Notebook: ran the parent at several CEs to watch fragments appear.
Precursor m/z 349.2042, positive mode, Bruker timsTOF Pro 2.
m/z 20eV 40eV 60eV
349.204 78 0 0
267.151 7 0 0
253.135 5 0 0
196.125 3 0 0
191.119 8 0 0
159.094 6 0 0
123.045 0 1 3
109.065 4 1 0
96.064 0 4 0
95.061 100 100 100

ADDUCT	[M+H]+
FORMULA	C18H25FN4O2
SMILES	CCc1ccc(C(=O)N(C)CC2CC(F)CN2Cc2cnn(C)c2)o1
